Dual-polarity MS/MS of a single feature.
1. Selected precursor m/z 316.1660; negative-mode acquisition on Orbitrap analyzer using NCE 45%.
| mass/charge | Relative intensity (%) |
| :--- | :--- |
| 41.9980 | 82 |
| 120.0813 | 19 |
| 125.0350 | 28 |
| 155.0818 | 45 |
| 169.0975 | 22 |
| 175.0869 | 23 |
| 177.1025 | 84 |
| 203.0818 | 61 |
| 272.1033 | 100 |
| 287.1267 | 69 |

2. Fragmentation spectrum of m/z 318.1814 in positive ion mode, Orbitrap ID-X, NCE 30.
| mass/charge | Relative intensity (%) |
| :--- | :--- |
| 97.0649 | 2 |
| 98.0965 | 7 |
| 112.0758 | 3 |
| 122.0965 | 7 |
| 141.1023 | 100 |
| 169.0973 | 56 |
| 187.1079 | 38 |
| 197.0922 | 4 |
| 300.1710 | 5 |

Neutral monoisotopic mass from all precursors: 317.1733 from 316.1660 as [M-H]-, 317.1741 from 318.1814 as [M+H]+.
Formula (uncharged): C17H23N3O3. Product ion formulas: from the [M+H]+ precursor, 300.1710 C17H22N3O2+, 169.0973 C8H13N2O2+, 141.1023 C7H13N2O+, 122.0965 C8H12N+, 98.0965 C6H12N+. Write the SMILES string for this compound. CCC1(CC)NC(=O)N(CC(=O)Nc2cc(C)cc(C)c2)C1=O. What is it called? 2-(4,4-diethyl-2,5-dioxoimidazolidin-1-yl)-N-(3,5-dimethylphenyl)acetamide.
